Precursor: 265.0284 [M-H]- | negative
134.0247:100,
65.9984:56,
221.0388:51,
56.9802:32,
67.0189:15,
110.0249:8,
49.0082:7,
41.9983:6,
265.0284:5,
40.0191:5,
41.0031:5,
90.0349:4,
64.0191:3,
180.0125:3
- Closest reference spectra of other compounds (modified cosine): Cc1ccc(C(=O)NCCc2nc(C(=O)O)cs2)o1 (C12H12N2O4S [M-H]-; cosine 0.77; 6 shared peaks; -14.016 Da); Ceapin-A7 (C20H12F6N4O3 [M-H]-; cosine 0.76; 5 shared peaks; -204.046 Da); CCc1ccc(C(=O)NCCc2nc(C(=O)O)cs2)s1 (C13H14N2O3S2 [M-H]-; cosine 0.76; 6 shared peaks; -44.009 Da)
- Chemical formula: C11H10N2O4S
- Inferred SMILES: O=C(O)c1csc(CCNC(=O)c2ccco2)n1
- MS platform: Orbitrap ID-X, MSn scans merged into one pseudo-MS2
- CE: NCE 15/20/40/60 merged
